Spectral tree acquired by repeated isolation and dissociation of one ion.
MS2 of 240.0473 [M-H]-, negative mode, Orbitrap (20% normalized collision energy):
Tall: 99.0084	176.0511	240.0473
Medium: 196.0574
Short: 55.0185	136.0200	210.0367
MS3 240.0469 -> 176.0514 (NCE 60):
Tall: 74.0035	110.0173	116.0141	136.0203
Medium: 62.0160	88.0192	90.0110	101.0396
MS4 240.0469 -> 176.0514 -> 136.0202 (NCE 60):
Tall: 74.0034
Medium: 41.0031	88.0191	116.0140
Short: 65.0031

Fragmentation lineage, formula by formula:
C11H8F2NO3- -(CHFO2)-> C10H7FNO- -(C3H4)-> C7H3FNO-
FORMULA	C11H9F2NO3
SMILES	O=C(O)C1CC(=O)N(c2c(F)cccc2F)C1
